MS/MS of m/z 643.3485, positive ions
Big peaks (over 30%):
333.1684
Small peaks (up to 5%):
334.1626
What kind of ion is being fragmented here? [2M+Na]+. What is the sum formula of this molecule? C18H22N4O. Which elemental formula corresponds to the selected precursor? C36H44N8NaO2+. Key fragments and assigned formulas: 333.1684 C18H22N4NaO+. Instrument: Bruker timsTOF Pro 2. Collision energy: 20 eV. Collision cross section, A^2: 261.7.
